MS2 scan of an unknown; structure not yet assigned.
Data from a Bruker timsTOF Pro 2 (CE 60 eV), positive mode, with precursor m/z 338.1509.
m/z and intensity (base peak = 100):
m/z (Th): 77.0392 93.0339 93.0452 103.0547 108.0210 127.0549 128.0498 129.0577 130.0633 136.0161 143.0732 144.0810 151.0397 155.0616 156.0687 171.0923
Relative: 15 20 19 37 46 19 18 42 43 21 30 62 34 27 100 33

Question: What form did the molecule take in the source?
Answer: [M+H]+
Question: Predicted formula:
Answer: C19H19N3O3
Question: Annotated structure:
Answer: COc1ccc(O)cc1C(=O)NC(C)c1ccccc1-n1cccn1
